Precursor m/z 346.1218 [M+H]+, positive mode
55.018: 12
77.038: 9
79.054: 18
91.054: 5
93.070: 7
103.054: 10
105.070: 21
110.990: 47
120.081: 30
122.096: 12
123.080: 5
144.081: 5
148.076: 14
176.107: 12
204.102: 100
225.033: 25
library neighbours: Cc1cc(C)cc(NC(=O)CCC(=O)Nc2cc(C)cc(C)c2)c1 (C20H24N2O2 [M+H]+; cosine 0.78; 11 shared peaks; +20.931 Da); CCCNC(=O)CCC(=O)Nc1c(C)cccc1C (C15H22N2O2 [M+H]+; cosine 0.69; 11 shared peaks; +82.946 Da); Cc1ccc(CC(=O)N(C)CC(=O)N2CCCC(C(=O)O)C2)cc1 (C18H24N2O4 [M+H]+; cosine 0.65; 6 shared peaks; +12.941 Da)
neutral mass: 345.1147
formula: C17H19N3O3S
precursor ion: C17H20N3O3S+
fragments: 225.033 C9H9N2O3S+, 204.102 C12H14NO2+, 120.081 C8H10N+, 110.990 C5H3OS+, 105.070 C8H9+
diagnostic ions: 77.038 = phenyl
groups: amide; benzene ring; thiophene
smiles: Cc1ccc(NC(=O)CCC(=O)NNC(=O)c2cccs2)cc1C
instrument: Orbitrap ID-X, MSn scans merged into one pseudo-MS2
collision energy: NCE 15/20/40/60 merged
